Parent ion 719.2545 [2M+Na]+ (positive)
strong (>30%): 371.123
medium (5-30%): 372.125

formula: C17H20N2O6
fragments: 371.123 C17H20N2NaO6+
instrument: Bruker timsTOF Pro 2
collision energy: 20/40/60 eV combined
ccs: 246.1
